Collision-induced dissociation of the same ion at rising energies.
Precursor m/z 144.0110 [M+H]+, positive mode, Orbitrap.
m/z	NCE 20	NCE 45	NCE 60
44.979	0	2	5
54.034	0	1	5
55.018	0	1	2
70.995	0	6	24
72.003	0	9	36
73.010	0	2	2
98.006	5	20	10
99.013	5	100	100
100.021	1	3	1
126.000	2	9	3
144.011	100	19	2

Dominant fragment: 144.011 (C5H6NO2S+) at low energy, 99.013 (C4H5NS+) at high energy.
Can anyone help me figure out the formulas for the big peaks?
99.013 C4H5NS+, 98.006 C4H4NS+
Determine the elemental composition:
C5H5NO2S
Any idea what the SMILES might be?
O=C(O)Cc1cncs1
Record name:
2-(Thiazol-5-yl)acetic acid
